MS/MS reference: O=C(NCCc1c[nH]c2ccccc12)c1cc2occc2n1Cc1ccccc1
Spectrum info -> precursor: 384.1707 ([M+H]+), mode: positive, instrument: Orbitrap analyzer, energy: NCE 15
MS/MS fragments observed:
strong (>30%): 224.0706 [C14H10NO2+]
medium (5-30%): 187.0865 [C11H11N2O+] 198.0910 [C13H12NO+] 384.1714 [C24H22N3O2+]
